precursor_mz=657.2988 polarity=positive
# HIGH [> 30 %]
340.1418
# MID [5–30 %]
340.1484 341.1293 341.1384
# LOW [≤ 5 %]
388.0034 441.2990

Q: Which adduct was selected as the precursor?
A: [2M+Na]+
Q: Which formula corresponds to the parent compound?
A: C17H20FN3O2
Q: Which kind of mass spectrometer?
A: Bruker timsTOF Pro 2
Q: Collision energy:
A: 20 eV
Q: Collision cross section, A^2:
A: 235.1
